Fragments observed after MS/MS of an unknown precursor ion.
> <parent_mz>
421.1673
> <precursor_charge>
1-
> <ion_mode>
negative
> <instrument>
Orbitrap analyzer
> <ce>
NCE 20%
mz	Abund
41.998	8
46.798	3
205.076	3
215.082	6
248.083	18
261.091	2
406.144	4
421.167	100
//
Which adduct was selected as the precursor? [M-H]-
Give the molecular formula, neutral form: C26H22N4O2
Can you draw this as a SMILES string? COc1ccc2[nH]cc(CCNC(=O)c3cc(-c4ccccn4)nc4ccccc34)c2c1
What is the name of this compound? N-[2-(5-METHOXY-1H-INDOL-3-YL)ETHYL]-2-(PYRIDIN-2-YL)QUINOLINE-4-CARBOXAMIDE
